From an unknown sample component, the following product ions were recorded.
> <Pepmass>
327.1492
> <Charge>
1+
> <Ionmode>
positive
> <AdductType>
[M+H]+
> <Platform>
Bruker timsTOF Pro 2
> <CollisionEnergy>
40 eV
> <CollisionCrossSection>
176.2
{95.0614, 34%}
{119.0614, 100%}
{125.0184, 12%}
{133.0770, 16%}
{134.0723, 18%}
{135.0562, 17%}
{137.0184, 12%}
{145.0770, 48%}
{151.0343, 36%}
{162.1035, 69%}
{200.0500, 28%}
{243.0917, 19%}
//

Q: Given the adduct [M+H]+, what is the neutral mass? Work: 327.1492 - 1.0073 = 326.1419 Da.
43 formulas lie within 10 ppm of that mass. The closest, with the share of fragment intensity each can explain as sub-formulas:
C12H16F2N8O +1.3 ppm, 85%
C14H22N4O3S +2.0 ppm, 100%
C12H19FN8S -5.6 ppm, 89%
C14H19FN4O4 +8.9 ppm, 85%
In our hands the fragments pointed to C14H22N4O3S: +2.0 ppm, RDBE 6.
Annotated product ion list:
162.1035 C9H12N3+, loss of C5H11NO3S
151.0343 C7H7N2S+, loss of C7H16N2O3
145.0770 C9H9N2+, loss of C5H14N2O3S
119.0614 C7H7N2+, loss of C7H16N2O3S
95.0614 C5H7N2+, loss of C9H16N2O3S
Pretty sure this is CC(C)(C)C(=O)N1CCN(c2ncccc2S(N)(=O)=O)CC1 - formula checks out as C14H22N4O3S.
